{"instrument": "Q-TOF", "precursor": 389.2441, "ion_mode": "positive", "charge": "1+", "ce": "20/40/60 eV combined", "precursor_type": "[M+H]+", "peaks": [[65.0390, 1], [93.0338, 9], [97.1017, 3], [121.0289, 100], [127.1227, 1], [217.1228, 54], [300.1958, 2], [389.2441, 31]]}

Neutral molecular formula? C22H32N2O4. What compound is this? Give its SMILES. CN(CC(=O)O)C1CCN(C(=O)c2ccc(OCC3CCCCC3)cc2)CC1. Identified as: 2-({1-[4-(cyclohexylmethoxy)benzoyl]piperidin-4-yl}(methyl)amino)acetic acid.
